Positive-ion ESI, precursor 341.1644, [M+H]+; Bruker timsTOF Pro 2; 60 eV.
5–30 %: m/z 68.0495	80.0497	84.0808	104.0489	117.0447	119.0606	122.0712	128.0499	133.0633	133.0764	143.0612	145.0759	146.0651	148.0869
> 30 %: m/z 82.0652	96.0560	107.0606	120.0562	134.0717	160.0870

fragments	134.0717 C7H8N3+, 120.0562 C6H6N3+, 107.0606 C6H7N2+, 96.0560 C4H6N3+, 82.0652 C5H8N+
diagnostic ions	84.0808 = tetrahydropyridinium (piperidine type)
formula	C15H24N4O3S
smiles	CCCS(=O)(=O)C(C)C(=O)N1CCC(Nc2cccnn2)CC1
